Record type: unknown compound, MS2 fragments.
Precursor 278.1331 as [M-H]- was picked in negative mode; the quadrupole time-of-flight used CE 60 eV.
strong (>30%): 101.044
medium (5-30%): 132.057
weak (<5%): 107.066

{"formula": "C14H21N3OS", "smiles": "O=C(NCCSC1CCCC1)c1cc(C2CC2)[nH]n1"}
